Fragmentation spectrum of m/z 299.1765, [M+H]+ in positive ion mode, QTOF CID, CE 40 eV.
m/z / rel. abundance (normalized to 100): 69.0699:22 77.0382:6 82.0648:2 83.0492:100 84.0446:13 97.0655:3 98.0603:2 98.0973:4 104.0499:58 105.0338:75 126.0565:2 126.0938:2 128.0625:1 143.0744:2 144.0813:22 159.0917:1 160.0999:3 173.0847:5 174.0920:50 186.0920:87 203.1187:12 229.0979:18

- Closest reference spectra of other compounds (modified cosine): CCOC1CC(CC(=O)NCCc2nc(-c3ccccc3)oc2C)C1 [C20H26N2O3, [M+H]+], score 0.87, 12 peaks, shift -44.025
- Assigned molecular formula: C18H22N2O2
- Notable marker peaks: 77.0382 = phenyl
- What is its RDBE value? 9
- Does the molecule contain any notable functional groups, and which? amide, benzene ring
- Best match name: 2-cyclopropyl-N-[2-(5-methyl-2-phenyl-1,3-oxazol-4-yl)ethyl]propanamide
- SMILES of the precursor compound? C(Cc1nc(-c2ccccc2)oc1C)NC(=O)C(C)C1CC1
